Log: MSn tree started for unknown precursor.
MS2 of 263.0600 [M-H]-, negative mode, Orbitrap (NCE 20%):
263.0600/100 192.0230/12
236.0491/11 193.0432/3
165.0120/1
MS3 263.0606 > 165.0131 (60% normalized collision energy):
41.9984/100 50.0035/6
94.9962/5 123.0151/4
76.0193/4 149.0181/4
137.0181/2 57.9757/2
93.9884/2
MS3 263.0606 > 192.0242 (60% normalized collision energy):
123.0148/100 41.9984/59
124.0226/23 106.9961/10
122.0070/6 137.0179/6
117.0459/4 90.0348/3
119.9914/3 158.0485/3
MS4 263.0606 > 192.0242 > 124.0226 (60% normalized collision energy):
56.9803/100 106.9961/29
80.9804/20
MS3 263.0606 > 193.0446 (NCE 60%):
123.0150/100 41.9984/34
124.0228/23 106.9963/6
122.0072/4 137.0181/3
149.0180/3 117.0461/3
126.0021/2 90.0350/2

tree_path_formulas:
C11H11N4O2S- -(C3H5NO)-> C8H6N3OS-
C11H11N4O2S- -(C2H2N2O)-> C9H9N2OS-
From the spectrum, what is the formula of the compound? C11H12N4O2S
Inferred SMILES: C(CC(N)=O)NC(=O)c1ccc2nc(N)sc2c1
